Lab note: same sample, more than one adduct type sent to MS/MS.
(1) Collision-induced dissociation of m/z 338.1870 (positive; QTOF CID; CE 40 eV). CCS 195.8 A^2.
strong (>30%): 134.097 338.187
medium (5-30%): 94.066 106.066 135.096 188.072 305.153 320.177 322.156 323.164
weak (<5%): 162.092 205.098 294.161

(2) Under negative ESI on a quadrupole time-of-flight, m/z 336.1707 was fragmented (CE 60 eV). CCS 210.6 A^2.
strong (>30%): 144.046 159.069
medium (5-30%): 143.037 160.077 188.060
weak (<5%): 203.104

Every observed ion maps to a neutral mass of 337.1797 from 338.1870 as [M+H]+; 337.1780 from 336.1707 as [M-H]-.
Question: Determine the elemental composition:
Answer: C20H23N3O2
Question: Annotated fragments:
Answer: from the [M+H]+ precursor, 323.164 C19H21N3O2+; 305.153 C19H19N3O+; 188.072 C11H10NO2+; 134.097 C9H12N+; 94.066 C6H8N+
Question: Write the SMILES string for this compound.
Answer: Cc1ccc(C(C)(C)NC(=O)c2ccc3c(c2)C(C)(C)C(=O)N3)cn1
